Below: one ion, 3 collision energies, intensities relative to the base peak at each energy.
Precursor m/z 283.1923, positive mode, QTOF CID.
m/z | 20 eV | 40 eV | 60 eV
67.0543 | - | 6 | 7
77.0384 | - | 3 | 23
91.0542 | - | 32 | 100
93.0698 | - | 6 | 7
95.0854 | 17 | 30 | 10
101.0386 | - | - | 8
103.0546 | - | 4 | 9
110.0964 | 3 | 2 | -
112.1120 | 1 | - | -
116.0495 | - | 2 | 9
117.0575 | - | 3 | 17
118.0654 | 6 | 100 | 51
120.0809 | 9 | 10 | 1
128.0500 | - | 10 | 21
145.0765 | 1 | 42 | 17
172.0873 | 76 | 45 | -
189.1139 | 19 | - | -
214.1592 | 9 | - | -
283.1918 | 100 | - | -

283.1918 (C17H23N4+) rules the low-energy spectrum, and 91.0542 (C7H7+) rules the high-energy one.
Question: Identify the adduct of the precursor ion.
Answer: [M+H]+
Question: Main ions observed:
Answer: 189.1139 C10H13N4+; 172.0873 C10H10N3+; 120.0809 C8H10N+; 118.0654 C8H8N+; 117.0575 C8H7N+; 95.0854 C7H11+; 91.0542 C7H7+; 77.0384 C6H5+
Question: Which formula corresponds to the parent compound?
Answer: C17H22N4
Question: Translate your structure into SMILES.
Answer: C12CCC(C1)CC2NCc1ccc(Cn2cncn2)cc1
